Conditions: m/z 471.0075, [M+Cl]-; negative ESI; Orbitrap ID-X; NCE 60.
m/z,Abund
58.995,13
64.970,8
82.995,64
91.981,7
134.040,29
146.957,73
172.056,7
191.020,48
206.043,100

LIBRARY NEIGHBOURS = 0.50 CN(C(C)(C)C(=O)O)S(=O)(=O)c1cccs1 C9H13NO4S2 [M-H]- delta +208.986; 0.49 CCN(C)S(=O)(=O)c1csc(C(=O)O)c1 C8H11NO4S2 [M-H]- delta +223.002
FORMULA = C19H17FN2O3S3
PRECURSOR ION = C19H17ClFN2O3S3-
FRAGMENTS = 91.981 CH2NO2S-; 82.995 C4H3S-
GROUPS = amide, aniline nitrogen, sulfonamide, thioether, benzene ring, thiophene, aryl fluoride
SMILES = c1cc(NC(=O)c2sccc2S(=O)(=O)N(C)c2ccc(F)cc2)cc(SC)c1
